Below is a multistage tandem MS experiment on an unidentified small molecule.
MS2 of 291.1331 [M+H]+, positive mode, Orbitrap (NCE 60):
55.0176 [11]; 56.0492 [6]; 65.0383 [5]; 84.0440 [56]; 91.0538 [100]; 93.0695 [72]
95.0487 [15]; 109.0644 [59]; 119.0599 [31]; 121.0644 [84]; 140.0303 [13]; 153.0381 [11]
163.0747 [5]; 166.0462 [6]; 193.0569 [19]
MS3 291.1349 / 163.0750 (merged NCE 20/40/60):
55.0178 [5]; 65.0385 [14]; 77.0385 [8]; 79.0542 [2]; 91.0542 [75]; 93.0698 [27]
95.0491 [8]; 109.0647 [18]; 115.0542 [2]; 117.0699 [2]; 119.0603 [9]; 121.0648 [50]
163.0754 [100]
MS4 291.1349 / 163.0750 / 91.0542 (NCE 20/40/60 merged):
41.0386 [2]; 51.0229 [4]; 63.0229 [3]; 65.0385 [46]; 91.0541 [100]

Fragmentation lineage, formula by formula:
C15H19N2O4+, minus C5H8N2O2 gives C10H11O2+, minus C3H4O2 gives C7H7+
{"formula": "C15H18N2O4", "smiles": "Cc1ccc(OCCC(=O)NC2CCC(=O)NC2=O)cc1"}
